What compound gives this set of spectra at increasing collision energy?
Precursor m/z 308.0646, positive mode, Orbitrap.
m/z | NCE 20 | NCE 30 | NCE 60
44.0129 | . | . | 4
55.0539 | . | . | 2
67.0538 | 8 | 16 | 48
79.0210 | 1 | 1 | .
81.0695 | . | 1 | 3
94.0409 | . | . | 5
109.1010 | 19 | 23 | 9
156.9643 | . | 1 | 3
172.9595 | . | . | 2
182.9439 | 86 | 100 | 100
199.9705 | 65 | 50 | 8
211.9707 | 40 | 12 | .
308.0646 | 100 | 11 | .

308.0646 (C15H19BrNO+) is most intense at low collision energy but is overtaken by 182.9439 (C7H4BrO+) at high collision energy.
Q: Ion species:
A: [M+H]+
Q: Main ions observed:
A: 211.9707 C8H7BrNO+, 199.9705 C7H7BrNO+, 182.9439 C7H4BrO+, 109.1010 C8H13+, 67.0538 C5H7+
Q: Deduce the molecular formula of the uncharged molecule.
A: C15H18BrNO
Q: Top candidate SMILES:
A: O=C(NCCC1=CCCCC1)c1ccccc1Br
